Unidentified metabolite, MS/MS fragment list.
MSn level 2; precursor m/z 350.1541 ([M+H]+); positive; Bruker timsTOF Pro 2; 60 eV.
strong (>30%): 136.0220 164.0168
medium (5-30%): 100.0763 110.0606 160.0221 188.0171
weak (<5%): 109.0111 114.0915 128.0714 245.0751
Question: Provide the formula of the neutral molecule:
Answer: C17H23N3O3S
Question: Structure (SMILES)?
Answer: CN(CCN1CCOCC1)C(=O)CC1Sc2ccccc2NC1=O
